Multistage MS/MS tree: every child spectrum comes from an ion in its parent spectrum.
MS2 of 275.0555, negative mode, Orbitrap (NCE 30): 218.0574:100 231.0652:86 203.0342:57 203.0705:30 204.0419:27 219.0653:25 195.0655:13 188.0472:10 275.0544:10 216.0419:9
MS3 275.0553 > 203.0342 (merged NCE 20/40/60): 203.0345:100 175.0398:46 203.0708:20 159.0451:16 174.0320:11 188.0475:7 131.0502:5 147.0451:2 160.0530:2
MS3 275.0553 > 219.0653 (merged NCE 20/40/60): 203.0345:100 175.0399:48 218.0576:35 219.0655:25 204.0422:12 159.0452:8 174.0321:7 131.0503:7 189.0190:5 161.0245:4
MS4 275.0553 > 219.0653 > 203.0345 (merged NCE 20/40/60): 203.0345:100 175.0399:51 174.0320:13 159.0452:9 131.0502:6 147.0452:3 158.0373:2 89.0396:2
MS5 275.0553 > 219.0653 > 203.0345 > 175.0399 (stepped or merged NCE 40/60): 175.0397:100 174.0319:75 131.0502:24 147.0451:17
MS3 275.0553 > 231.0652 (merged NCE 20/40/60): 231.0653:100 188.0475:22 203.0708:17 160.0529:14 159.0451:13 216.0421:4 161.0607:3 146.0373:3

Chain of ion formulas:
C14H11O6- -(C3H4O2)-> C11H7O4-
C14H11O6- -(C2O2)-> C12H11O4- -(CH4)-> C11H7O4- -(CO)-> C10H7O3-
C14H11O6- -(CO2)-> C13H11O4-
ADDUCT	[M-H]-
FORMULA	C14H12O6
SMILES	COc1cc(O)c2c(c1)C1(OC2=O)C(C)=CC(=O)C1O
NAME	Talaroflavone
